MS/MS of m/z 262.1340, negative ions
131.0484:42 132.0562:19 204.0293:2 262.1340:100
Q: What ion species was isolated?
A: [M-H]-
Q: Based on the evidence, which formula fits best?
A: C17H17N3
Q: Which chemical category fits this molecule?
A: Tetralins
Q: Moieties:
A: benzene ring, imidazole
Q: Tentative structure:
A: c1ccc2c(c1)CCCC2Nc1nc2ccccc2[nH]1
Q: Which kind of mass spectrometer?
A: Orbitrap ID-X
Q: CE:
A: NCE 20
